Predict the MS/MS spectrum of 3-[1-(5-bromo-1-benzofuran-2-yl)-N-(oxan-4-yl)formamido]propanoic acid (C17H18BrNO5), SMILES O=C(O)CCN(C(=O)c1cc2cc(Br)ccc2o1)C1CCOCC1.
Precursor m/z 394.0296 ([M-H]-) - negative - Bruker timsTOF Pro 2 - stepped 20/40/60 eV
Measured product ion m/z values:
78.9194:21 194.9457:100 322.0089:71 394.0303:21
